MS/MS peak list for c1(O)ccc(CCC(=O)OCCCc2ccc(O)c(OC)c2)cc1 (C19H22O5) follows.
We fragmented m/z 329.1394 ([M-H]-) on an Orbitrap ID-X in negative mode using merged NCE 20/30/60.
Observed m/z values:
Strong (> 30 %) at m/z 59.0137 [C2H3O2-] / 179.0711 [C10H11O3-] / 329.1374 [C19H21O5-].
Medium (5–30 %) at m/z 121.0294 [C7H5O2-] / 135.0451 [C8H7O2-] / 148.0529 [C9H8O2-] / 149.0607 [C9H9O2-] / 165.0555 [C9H9O3-] / 166.0634 [C9H10O3-] / 208.0734 [C11H12O4-] / 223.0968 [C12H15O4-].
Weak (≤ 5 %) at m/z 41.0031 [C2HO-] / 93.0345 [C6H5O-] / 147.0449 [C9H7O2-] / 179.0345 / 181.0866 [C10H13O3-].
